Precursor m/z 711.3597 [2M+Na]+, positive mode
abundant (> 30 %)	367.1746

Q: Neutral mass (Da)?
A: 344.1848
Q: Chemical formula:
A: C18H24N4O3
Q: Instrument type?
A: Bruker timsTOF Pro 2
Q: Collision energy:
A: 20 eV
Q: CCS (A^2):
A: 265.2
